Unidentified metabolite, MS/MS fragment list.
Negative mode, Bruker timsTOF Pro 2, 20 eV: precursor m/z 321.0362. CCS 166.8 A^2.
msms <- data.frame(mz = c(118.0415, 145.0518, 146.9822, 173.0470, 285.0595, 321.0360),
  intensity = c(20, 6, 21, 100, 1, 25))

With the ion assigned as [M-H]-, the free molecule has mass 321.0362 + 1.0073 = 322.0435.
Taking C14H9ClF2N4O from the 101 candidates at 10 ppm (+0.6 ppm error, RDBE 11).
The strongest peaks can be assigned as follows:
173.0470 C8H5N4O-, loss of C6H3ClF2
146.9822 C6H2ClF2-, loss of C8H6N4O
145.0518 C7H5N4-, loss of C7H3ClF2O
118.0415 C6H4N3-, loss of C8H4ClF2NO
Which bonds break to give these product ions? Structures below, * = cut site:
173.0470 *C(=O)NCc1nnc2ccccn12
146.9822 *c1cc(F)c(F)cc1Cl
145.0518 *NCc1nnc2ccccn12
118.0415 *c1nnc2ccccn12
The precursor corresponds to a C14H9ClF2N4O species with structure c1cccn2c(CNC(=O)c3cc(F)c(F)cc3Cl)nnc12.
